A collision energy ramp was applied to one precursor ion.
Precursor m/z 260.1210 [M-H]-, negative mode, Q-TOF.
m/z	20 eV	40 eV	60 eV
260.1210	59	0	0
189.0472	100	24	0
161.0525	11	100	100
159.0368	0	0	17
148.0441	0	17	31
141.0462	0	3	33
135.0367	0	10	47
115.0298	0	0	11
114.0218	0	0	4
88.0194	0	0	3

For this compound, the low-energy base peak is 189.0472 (C10H6FN2O-) and the high-energy base peak is 161.0525 (C9H6FN2-).
Base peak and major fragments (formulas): 189.0472 C10H6FN2O-; 161.0525 C9H6FN2-; 148.0441 C8H5FN2-; 141.0462 C9H5N2-; 135.0367 C7H4FN2-; 115.0298 C7H3N2-. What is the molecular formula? C14H16FN3O. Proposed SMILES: N1(C(=O)CCc2nc3c(F)cccc3[nH]2)CCCC1. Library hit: 3-(4-fluoro-1H-1,3-benzodiazol-2-yl)-1-(pyrrolidin-1-yl)propan-1-one.
